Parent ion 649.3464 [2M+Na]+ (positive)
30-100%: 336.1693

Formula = C18H23N3O2
Fragments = 336.1693 C18H23N3NaO2+
Rdbe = 9
Instrument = Bruker timsTOF Pro 2
Collision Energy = stepped 20/40/60 eV
Ccs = 248.0
